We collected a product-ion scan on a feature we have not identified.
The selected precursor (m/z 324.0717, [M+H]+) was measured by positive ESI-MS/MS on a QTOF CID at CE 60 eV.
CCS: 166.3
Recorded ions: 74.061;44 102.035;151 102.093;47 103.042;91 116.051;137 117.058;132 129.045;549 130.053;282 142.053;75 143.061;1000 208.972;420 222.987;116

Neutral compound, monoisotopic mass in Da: 323.0633
Which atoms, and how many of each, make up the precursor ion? C14H19BrN3O+
Product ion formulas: 208.972 C8H6BrN2+, 143.061 C9H7N2+, 129.045 C8H5N2+
Note: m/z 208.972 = C8H6BrN2+
Anyone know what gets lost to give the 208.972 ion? C6H13NO
Formula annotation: C14H18BrN3O
Ring/double-bond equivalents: 7
Please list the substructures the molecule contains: alcohol; tertiary amine; aniline nitrogen; nitrile; benzene ring; aryl bromide
Annotated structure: N#Cc1ccc(N2CCCN(CCO)CC2)c(Br)c1
